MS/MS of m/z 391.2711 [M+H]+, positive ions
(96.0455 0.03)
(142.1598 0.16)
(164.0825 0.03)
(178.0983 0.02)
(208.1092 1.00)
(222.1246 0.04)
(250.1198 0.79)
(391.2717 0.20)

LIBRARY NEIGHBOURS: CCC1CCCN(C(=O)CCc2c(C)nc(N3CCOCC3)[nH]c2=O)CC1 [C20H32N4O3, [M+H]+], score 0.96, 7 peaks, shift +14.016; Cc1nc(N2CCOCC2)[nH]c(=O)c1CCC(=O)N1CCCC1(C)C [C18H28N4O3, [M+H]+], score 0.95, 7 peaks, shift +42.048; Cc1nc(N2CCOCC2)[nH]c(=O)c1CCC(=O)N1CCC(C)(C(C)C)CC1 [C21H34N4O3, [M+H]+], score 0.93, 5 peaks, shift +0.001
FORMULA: C21H34N4O3
SMILES: CCCC1(C)CCCN(C(=O)CCc2c(C)nc(N3CCOCC3)[nH]c2=O)C1
NAME: 6-methyl-5-[3-(3-methyl-3-propylpiperidin-1-yl)-3-oxopropyl]-2-(morpholin-4-yl)-3,4-dihydropyrimidin-4-one
INSTRUMENT: Bruker timsTOF Pro 2
COLLISION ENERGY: stepped 20/40/60 eV
CCS: 205.3
